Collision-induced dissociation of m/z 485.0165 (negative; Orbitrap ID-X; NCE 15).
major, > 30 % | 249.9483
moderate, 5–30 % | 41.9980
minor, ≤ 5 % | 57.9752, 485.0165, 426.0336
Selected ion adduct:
[M-H]-
What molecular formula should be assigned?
C17H19IN4O3S
What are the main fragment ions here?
249.9483 C5H5IN3O-; 41.9980 CNO-
Any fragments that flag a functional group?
41.9980 = cyanate
Candidate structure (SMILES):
c1(C(=O)NC(=S)Nc2ccc(C(=O)OCCCC)cc2)c(I)cnn1C
